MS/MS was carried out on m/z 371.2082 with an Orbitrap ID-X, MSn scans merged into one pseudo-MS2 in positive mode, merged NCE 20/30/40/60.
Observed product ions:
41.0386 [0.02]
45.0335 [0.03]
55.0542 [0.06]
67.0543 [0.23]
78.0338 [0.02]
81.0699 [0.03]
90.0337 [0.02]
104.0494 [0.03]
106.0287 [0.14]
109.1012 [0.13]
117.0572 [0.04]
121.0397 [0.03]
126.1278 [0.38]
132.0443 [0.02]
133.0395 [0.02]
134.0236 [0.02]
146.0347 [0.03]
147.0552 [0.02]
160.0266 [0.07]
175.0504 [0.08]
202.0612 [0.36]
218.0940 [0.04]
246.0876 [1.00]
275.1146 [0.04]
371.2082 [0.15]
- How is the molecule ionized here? [M+H-H2O]+
- Monoisotopic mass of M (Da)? 388.2111
- Provide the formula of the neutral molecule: C20H28N4O4
- Which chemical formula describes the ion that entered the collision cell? C20H27N4O3+
- Assign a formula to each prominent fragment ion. 246.0876 C12H12N3O3+, 202.0612 C10H8N3O2+, 126.1278 C8H16N+
- Putative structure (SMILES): O=C(NCC1(O)CCCCCC1)Nc1ccc2nc(N3CCOCC3)oc2c1
